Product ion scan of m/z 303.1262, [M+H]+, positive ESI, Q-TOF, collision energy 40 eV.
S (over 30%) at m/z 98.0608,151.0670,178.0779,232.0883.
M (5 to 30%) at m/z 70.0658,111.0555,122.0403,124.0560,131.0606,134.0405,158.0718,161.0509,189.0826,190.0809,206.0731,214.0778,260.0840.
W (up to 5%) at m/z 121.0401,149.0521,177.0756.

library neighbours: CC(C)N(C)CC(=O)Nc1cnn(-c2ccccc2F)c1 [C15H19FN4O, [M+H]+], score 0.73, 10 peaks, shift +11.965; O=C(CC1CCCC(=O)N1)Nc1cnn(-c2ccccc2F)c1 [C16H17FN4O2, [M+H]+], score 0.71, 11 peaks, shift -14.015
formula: C15H15FN4O2
fragments: 260.0840 C13H11FN3O2+; 232.0883 C12H11FN3O+; 206.0731 C10H9FN3O+; 178.0779 C9H9FN3+; 161.0509 C9H6FN2+; 158.0718 C9H8N3+; 111.0555 C5H7N2O+; 98.0608 C5H8NO+
smiles: CN1CC(C(=O)Nc2cnn(-c3ccccc3F)c2)CC1=O
